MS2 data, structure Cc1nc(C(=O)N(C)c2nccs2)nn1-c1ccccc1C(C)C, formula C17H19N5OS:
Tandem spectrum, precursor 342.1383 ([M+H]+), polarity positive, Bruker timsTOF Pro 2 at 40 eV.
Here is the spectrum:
228.114 100 C13H14N3O+
91.055 14 C7H7+
158.096 13
159.093 6
241.145 6 C14H17N4+
119.061 5
CCS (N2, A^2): 184.3
